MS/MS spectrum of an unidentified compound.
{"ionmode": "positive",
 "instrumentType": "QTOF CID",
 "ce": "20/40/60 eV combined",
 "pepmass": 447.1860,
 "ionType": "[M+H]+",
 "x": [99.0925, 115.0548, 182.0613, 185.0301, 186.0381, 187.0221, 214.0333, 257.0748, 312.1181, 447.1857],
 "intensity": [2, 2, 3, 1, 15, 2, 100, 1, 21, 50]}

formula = C25H26N4O2S
smiles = c1cccc(CNC(=O)CN2CCN(C(=O)c3cccnc3Sc3ccccc3)CC2)c1
name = N-benzyl-2-{4-[2-(phenylsulfanyl)pyridine-3-carbonyl]piperazin-1-yl}acetamide
